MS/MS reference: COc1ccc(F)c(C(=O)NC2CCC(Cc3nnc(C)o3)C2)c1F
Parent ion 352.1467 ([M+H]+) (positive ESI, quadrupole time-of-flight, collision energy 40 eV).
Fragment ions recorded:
95.0296 38
99.0559 175
143.0307 109
165.1027 315
171.0256 999
188.0525 105
